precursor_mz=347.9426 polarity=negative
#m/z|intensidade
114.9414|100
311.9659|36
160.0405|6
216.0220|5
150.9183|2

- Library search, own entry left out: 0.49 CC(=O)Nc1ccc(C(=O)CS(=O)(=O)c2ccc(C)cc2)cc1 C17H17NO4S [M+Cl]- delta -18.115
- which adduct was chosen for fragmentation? [M+Cl]-
- Elemental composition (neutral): C13H9Cl2NO2S
- Note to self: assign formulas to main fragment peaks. 311.9659 C13H8Cl2NO2S-; 160.0405 C9H6NO2-; 114.9414 C4ClS-
- What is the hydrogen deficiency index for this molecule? 9
- In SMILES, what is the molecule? CC(=O)c1ccc(NC(=O)c2cc(Cl)sc2Cl)cc1
- Instrument: Orbitrap ID-X, MSn scans merged into one pseudo-MS2
- CE: stepped or merged NCE 15/20/40/60
